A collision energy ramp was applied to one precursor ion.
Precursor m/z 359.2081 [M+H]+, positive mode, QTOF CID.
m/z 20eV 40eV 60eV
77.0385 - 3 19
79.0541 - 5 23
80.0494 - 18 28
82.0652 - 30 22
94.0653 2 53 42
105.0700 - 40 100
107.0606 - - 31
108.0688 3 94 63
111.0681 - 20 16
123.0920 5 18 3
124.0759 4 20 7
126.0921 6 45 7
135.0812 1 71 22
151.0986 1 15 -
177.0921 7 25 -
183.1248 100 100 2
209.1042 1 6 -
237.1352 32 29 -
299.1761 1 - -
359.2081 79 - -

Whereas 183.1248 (C8H15N4O+) is the most intense fragment under gentle conditions, 105.0700 (C8H9+) prevails under harsh ones.
Note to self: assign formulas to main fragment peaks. 237.1352 C11H17N4O2+; 183.1248 C8H15N4O+; 177.0921 C11H13O2+; 151.0986 C7H11N4+; 135.0812 C9H11O+; 126.0921 C7H12NO+; 124.0759 C7H10NO+; 108.0688 C6H8N2+. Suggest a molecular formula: C19H26N4O3. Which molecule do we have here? 3-(2,3-dimethylphenoxy)-1-[(3S,4S)-3-methoxy-4-(1-methyl-1H-1,2,3-triazol-4-yl)pyrrolidin-1-yl]propan-1-one. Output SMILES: COC1CN(C(=O)CCOc2cccc(C)c2C)CC1c1cn(C)nn1.
